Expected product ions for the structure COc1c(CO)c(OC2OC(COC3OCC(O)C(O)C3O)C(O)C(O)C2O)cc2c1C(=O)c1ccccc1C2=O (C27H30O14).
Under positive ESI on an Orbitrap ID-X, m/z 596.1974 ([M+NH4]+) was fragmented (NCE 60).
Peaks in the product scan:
83.013	6
181.065	7
209.060	8
237.055	5
239.071	9
240.042	6
255.066	4
267.066	100
